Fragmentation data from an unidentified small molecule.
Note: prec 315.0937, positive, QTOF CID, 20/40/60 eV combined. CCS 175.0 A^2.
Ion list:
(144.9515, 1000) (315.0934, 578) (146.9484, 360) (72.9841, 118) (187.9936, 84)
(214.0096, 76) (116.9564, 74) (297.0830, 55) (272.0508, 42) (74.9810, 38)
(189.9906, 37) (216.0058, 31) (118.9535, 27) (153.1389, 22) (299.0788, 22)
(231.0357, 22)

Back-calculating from [M+H]+, 315.0937 - 1.0073 yields a neutral mass of 314.0864 Da.
66 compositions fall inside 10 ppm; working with C14H19ClN2O2S (+2.7 ppm; RDBE 6).
Explained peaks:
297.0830 C14H18ClN2OS+, loss of water (H2O)
272.0508 C12H15ClNO2S+, loss of C2H5N
214.0096 C9H9ClNOS+, loss of C5H11NO
187.9936 C7H7ClNOS+, loss of C7H13NO
144.9515 C5H2ClOS+, loss of C9H18N2O
116.9564 C4H2ClS+, loss of C10H18N2O2
Bond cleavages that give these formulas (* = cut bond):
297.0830 *C1CCCC1N1CCN(C(=O)c2ccc(Cl)s2)CC1
214.0096 *CCN(CC*)C(=O)c1ccc(Cl)s1
144.9515 *C(=O)c1ccc(Cl)s1
116.9564 *c1ccc(Cl)s1
Note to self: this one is O=C(c1ccc(Cl)s1)N1CCN(C2CCCC2O)CC1, C14H19ClN2O2S.
